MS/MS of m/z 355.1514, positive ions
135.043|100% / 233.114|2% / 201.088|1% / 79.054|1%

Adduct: [M+H]+
Formula: C17H18N6O3
Fragments: 135.043 C8H7O2+
Name: N~2~-(1,3-benzodioxol-5-ylmethyl)-N~4~-(2-methoxyethyl)pteridine-2,4-diamine
Smiles: COCCNc1nc(NCc2ccc3c(c2)OCO3)nc2nccnc12
Instrument: Orbitrap ID-X
Collision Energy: 45% (normalized)
